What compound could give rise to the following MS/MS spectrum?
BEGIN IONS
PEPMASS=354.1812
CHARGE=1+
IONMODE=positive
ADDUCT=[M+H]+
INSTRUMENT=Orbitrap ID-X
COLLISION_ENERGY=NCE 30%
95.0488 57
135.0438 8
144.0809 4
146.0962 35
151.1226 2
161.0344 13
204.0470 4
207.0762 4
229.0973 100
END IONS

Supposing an [M+H]+ ion, M works out to 354.1812 - 1.0073 = 353.1739 Da.
Note: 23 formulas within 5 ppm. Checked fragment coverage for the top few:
C20H23N3O3 -0.1 ppm, 98%
C15H24ClN7O +2.4 ppm, 98%
C14H24N7O2P +2.9 ppm, 98%
Tie-break: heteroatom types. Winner C20H23N3O3 (-0.1 ppm, RDBE 11); runner-up C15H24ClN7O needs more element kinds.
MS2 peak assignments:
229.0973 C13H13N2O2+, loss of C7H11NO
161.0344 C8H5N2O2+, loss of C12H19NO
135.0438 C8H7O2+, loss of C12H17N3O
95.0488 C6H7O+, loss of C14H17N3O2
Answer: C20H23N3O3, Cc1ccoc1CN(C)C(=O)c1ccc2c(c1)[nH]c(=O)n2C1CCCC1
